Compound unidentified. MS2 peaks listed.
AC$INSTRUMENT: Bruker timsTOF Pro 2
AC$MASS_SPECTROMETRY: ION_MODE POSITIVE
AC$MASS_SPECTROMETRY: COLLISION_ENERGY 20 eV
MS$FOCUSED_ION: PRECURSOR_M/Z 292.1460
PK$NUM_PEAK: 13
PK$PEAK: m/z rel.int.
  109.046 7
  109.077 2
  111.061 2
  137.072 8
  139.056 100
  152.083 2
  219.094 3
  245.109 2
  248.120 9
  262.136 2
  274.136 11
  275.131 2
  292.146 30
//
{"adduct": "[M+H]+", "neutral_losses": "H2O (water) to 274.136", "formula": "C15H18FN3O2", "smiles": "COc1ccc(F)cc1CNC1CCOC1c1ccn[nH]1"}
